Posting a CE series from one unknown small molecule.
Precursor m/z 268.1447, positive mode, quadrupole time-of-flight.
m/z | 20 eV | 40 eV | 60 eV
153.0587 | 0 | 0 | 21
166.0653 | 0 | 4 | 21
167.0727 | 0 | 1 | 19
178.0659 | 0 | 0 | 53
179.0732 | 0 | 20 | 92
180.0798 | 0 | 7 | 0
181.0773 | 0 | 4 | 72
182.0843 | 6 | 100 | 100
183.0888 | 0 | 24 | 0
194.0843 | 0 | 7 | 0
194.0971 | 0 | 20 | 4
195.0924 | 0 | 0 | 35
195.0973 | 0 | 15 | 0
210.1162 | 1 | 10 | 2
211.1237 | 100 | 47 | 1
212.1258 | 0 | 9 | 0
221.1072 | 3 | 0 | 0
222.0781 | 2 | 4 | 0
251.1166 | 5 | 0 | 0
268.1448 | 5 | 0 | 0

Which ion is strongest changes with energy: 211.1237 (C14H15N2+) at the low end, 182.0843 (C12H10N2+) at the high end.
Adduct: [M+H]+
Formula: C16H17N3O
Smiles: CCn1c2ccccc2c2cc(NC(=O)CN)ccc21
Name: 2-amino-N-(9-ethyl-9H-carbazol-3-yl)acetamide
